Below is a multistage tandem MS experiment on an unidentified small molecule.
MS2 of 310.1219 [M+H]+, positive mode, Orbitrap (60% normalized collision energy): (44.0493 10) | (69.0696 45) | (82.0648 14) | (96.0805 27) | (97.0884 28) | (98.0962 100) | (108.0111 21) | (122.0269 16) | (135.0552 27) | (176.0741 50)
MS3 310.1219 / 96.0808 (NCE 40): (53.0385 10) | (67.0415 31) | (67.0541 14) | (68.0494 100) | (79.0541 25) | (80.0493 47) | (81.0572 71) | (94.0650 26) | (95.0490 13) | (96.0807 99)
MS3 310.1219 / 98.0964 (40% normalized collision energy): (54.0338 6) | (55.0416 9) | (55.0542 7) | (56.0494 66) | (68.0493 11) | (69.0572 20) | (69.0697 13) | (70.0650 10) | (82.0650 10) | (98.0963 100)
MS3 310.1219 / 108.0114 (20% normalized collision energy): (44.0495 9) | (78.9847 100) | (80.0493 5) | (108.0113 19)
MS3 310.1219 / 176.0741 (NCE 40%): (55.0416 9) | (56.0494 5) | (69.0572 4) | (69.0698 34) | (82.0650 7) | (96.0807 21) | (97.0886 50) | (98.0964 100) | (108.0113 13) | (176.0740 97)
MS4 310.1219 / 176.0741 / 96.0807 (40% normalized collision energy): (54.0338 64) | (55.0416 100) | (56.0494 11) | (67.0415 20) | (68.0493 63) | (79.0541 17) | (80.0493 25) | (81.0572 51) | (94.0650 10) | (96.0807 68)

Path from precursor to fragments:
C14H20N3O3S+, minus C8H10N2O3S gives C6H10N+
C14H20N3O3S+, minus C8H8N2O3S gives C6H12N+
C14H20N3O3S+, minus C12H14N2O gives C2H6NO2S+
C14H20N3O3S+, minus C7H6N2O gives C7H14NO2S+, minus CH4O2S gives C6H10N+
- MolecularFormula: C14H19N3O3S
- SMILES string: CS(=O)(=O)N1CCC(CNc2nc3ccccc3o2)CC1
